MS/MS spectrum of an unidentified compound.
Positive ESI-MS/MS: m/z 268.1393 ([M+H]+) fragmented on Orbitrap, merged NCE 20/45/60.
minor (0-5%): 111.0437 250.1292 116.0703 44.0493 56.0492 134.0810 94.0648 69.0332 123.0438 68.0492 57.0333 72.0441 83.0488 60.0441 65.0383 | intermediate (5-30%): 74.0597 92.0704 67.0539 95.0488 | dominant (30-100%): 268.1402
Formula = C10H21NO7
Name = voglibose
Smiles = C(O)C1(O)CC(NC(CO)CO)C(O)C(O)C1O
